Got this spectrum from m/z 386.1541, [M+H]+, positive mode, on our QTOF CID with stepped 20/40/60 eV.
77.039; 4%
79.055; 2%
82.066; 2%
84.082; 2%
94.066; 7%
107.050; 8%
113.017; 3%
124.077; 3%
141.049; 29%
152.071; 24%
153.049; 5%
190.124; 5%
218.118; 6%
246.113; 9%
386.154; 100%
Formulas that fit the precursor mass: C13H23N9OS2 (+0.3 ppm), C20H23N3O3S (+2.1 ppm), C18H28NO4PS (-2.2 ppm), C17H27ClF3NOS (+3.7 ppm), C14H28NO9P (-8.7 ppm); 104 CHNOPSFCl formulas within 10 ppm. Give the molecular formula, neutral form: C20H23N3O3S. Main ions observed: 246.113 C14H16NO3+; 152.071 C8H10NO2+; 141.049 C6H9N2S+; 107.050 C7H7O+; 94.066 C6H8N+. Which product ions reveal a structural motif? 84.082 = tetrahydropyridinium (piperidine type), 77.039 = phenyl. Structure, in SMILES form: O=C(Nc1nc(C2CC2)cs1)C1CCCN(C(=O)COc2ccccc2)C1. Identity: N-(4-cyclopropyl-1,3-thiazol-2-yl)-1-(2-phenoxyacetyl)piperidine-3-carboxamide.
